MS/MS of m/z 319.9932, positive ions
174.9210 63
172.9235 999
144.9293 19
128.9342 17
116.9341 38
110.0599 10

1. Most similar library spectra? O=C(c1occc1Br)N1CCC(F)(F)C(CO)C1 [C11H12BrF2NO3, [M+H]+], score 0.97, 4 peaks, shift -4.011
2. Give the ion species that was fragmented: [M+H]+
3. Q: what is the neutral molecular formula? C11H11BrFNO4
4. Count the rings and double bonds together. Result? 6
5. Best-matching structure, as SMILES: O=C(c1occc1Br)N1CCC(CF)(C(=O)O)C1
6. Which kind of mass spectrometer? Bruker timsTOF Pro 2
7. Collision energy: 40 eV
8. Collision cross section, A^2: 155.9
